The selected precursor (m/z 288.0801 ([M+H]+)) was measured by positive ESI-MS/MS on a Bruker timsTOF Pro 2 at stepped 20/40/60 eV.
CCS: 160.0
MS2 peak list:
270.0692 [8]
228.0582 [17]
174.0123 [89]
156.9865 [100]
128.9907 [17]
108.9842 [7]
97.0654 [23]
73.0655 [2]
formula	C13H15ClFNO3
smiles	CCC(C)(CC(=O)O)NC(=O)c1ccc(Cl)cc1F
